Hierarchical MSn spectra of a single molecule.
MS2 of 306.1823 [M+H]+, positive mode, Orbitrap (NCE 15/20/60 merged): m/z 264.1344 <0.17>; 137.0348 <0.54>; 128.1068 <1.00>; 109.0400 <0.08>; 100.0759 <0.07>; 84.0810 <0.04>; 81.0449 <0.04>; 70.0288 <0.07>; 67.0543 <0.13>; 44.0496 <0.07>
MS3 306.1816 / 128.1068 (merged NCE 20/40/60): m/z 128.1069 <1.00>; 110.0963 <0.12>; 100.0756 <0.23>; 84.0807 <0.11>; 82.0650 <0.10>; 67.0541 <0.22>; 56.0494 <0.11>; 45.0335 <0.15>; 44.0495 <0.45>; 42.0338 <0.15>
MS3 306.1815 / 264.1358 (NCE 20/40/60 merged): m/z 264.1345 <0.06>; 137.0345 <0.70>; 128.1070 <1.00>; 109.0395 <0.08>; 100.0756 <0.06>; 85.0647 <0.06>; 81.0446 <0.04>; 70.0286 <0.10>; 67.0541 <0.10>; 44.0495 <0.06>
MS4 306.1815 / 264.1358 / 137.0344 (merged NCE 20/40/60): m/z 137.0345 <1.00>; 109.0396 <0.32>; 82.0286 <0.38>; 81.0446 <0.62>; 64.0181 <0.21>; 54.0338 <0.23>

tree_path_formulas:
C16H24N3O3+, minus C9H10N2O2 gives C7H14NO+
C16H24N3O3+, minus C3H6 gives C13H18N3O3+, minus C7H13NO gives C6H5N2O2+
Formula	C16H23N3O3
Smiles	CC(C)Oc1ncccc1NC(=O)N1CCOCC2(CC2)C1
